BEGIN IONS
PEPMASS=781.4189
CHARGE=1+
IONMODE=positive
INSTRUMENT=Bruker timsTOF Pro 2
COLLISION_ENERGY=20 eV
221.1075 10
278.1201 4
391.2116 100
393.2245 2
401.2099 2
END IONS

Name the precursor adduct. [2M+H]+
What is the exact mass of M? 390.2056
Determine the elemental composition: C23H26N4O2
Annotate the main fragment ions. 391.2116 C23H27N4O2+; 221.1075 C15H13N2+
Proposed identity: 3-[(1,3-diphenyl-1H-pyrazol-4-yl)methyl]-1-(4-hydroxycyclohexyl)urea
Please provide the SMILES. C(=O)(NCc1cn(-c2ccccc2)nc1-c1ccccc1)NC1CCC(O)CC1
